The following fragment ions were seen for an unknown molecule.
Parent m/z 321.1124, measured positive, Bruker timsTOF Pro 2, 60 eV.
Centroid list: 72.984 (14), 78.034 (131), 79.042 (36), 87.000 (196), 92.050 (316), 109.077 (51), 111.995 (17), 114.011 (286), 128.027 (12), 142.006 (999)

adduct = [M+H]+
neutral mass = 320.1040
formula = C15H17ClN4O2
rdbe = 9
smiles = Cn1cc(Cl)cc1C(=O)NCCC(=O)NCc1ccccn1
